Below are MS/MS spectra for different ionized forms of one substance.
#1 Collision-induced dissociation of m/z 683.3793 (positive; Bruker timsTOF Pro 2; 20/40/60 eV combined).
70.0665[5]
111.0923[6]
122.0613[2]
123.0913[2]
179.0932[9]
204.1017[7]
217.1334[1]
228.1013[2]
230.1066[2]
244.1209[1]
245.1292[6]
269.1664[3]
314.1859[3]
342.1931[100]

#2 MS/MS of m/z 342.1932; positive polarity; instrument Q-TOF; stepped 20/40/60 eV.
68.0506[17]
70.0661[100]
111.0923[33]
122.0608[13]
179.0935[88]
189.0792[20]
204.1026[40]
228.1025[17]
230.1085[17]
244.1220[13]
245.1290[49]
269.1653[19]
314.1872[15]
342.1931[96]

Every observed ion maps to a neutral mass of 341.1860 from 683.3793 as [2M+H]+, 341.1859 from 342.1932 as [M+H]+.
Which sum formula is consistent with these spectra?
C18H23N5O2
Determine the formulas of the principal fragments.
from the [2M+H]+ precursor, 342.1931 C18H24N5O2+; 179.0932 C8H11N4O+; 70.0665 C4H8N+
Any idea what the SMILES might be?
Cc1cc(C)c2c(c1)N(C(=O)c1nnn(C3CCNC3)c1C)CCO2
